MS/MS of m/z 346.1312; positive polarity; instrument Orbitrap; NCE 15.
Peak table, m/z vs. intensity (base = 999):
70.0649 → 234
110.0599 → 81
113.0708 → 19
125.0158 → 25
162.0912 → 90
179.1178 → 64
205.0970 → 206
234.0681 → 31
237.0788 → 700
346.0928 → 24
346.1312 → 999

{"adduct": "[M+H]+", "diagnostic_ions": "70.0649 = pyrrolinium (proline/pyrrolidine immonium)", "formula": "C18H20ClN3O2", "groups": "urea, benzene ring, pyridine, pyrrolidine, aryl chloride", "smiles": "Cc1ccc(OC2CCN(C(=O)NCc3ccc(Cl)cc3)C2)nc1"}
